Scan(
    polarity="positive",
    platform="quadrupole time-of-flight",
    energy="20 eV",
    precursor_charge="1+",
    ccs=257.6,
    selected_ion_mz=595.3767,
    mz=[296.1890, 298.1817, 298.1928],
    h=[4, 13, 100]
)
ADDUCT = [2M+H]+
FORMULA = C18H23N3O
